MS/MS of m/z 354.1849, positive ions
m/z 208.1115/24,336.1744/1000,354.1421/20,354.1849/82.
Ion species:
[M+H]+
Formulas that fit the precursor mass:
C25H23NO (-1.0 ppm), C14H25F2N3O5 (+4.0 ppm), C22H24FNO2 (-4.2 ppm); 22 CHNOPSFCl formulas within 5 ppm
What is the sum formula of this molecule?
C25H23NO
Write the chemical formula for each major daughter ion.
336.1744 C25H22N+
Which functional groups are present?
alcohol; secondary amine; benzene ring; pyrrolidine
Can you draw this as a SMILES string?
OC(c1ccc2ccccc2c1)(c1ccc2ccccc2c1)C1CCCN1
Known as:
(R)-DI-2-NAPHTHYLPROLINOL
Which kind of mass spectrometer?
Orbitrap ID-X
Collision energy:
NCE 15%
